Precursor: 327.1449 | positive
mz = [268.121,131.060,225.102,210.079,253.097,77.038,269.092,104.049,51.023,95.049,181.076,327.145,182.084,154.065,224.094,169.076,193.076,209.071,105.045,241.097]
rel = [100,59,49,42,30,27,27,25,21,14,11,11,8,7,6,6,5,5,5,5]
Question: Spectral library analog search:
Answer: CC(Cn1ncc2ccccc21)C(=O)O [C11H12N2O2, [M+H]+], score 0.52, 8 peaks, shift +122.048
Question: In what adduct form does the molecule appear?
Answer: [M+H]+
Question: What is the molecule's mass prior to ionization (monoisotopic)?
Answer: 326.1379
Question: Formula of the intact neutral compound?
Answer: C17H18N4O3
Question: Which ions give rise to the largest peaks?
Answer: 77.038 C6H5+
Question: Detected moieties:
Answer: methoxy, benzene ring
Question: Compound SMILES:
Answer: COc1cc(-c2nnn(-c3ccccc3)c2N)cc(OC)c1OC
Question: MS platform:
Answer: Orbitrap ID-X, MSn scans merged into one pseudo-MS2
Question: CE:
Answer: NCE 20/30/40/60 merged
